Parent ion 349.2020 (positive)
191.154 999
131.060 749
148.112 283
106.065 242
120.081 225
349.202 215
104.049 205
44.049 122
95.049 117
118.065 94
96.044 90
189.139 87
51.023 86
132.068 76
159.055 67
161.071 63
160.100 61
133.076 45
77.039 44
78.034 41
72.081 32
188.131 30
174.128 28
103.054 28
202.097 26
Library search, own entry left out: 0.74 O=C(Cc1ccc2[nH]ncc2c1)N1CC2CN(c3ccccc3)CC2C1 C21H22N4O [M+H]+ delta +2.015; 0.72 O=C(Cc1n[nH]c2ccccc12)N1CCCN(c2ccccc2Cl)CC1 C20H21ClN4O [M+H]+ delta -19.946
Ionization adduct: [M+H]+
State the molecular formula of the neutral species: C21H24N4O
Exercise: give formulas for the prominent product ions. 191.154 C12H19N2+, 148.112 C10H14N+, 131.060 C8H7N2+, 120.081 C8H10N+, 106.065 C7H8N+, 104.049 C7H6N+, 95.049 C6H7O+, 44.049 C2H6N+
SMILES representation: CCC1CN(c2ccccc2)CCN1C(=O)Cc1c[nH]c2ncccc12
Which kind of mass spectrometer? Orbitrap ID-X, MSn scans merged into one pseudo-MS2
Energy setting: merged NCE 20/30/40/60
